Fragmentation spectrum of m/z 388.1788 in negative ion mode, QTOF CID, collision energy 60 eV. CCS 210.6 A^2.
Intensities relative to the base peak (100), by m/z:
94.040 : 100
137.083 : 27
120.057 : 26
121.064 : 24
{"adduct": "[M+HCOO]-", "formula": "C18H22FN5O", "smiles": "Cc1ccc(C(C)NC(=O)N2CCN(c3cccnn3)CC2)cc1F"}
